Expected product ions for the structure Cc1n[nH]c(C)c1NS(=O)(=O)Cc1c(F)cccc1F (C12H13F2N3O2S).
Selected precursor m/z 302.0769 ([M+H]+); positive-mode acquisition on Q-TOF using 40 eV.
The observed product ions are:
| m/z | rel. int. |
|---|---|
| 158.039 | 165 |
| 127.036 | 342 |
| 111.080 | 386 |
| 110.072 | 163 |
| 70.053 | 999 |
